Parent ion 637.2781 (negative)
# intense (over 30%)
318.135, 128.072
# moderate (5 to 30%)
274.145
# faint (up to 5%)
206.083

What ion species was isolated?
[2M-H]-
MolecularFormula:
C17H21NO5
Candidate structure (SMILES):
O=C(O)C1CCCN(C(=O)CCc2ccc3c(c2)OCCO3)C1
MS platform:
Bruker timsTOF Pro 2
Which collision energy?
stepped 20/40/60 eV
CCS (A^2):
241.4
